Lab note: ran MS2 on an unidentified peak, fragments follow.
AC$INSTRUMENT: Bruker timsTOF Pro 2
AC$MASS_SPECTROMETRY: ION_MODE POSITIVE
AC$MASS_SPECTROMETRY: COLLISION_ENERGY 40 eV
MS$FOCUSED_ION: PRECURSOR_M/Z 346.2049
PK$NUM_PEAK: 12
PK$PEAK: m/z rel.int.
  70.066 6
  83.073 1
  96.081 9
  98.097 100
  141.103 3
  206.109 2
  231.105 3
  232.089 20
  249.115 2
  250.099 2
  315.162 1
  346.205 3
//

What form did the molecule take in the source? [M+H]+
Neutral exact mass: 345.1965
Which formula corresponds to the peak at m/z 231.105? C12H12FN4+
What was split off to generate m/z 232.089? C6H14N2
What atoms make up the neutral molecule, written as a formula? C18H24FN5O
Translate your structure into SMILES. CCCc1nc(C(=O)NC2CCN(C)CC2)nn1-c1ccccc1F
Which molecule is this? 1-(2-fluorophenyl)-N-(1-methylpiperidin-4-yl)-5-propyl-1H-1,2,4-triazole-3-carboxamide
